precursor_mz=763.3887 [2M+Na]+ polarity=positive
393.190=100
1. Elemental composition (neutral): C20H26N4O3
2. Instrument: Bruker timsTOF Pro 2
3. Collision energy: 40 eV
4. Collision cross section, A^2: 282.3
